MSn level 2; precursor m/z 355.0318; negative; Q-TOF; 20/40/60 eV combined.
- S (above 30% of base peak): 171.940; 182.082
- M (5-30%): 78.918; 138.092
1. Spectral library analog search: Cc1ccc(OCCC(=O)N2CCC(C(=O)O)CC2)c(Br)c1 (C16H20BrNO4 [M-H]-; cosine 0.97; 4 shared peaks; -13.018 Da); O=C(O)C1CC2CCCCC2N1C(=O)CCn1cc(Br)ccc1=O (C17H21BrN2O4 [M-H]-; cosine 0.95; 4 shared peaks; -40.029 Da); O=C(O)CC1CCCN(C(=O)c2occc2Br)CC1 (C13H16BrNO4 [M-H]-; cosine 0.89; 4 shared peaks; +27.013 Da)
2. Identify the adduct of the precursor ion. [M-H]-
3. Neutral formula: C14H17BrN2O4
4. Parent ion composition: C14H16BrN2O4-
5. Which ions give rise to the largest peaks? 182.082 C9H12NO3-, 171.940 C5H3BrNO-, 138.092 C8H12NO-, 78.918 Br-
6. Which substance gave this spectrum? 1-[3-(5-bromo-2-oxo-1,2-dihydropyridin-1-yl)propanoyl]piperidine-3-carboxylic acid
7. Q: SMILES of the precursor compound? C1CCC(C(=O)O)CN1C(=O)CCn1cc(Br)ccc1=O
